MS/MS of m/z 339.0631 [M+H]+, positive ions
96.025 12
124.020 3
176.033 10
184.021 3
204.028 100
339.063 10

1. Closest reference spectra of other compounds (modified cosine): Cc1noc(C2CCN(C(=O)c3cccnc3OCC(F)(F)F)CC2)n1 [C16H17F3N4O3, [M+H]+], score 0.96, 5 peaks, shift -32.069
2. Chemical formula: C12H13F3N2O4S
3. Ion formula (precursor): C12H14F3N2O4S+
4. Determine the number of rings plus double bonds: 6
5. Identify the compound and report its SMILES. c1cnc(OCC(F)(F)F)c(C(=O)NC2CCS(=O)(=O)C2)c1
6. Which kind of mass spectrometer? Bruker timsTOF Pro 2
7. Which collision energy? stepped 20/40/60 eV
8. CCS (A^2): 166.8
